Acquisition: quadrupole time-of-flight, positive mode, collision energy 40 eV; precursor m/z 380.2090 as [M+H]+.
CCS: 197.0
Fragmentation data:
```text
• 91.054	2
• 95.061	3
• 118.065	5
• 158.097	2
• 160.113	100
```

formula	C21H25N5O2
smiles	c1ccc(N2CCCC2)c(CN(C)C(=O)c2cc(Cn3cc(C)cn3)on2)c1
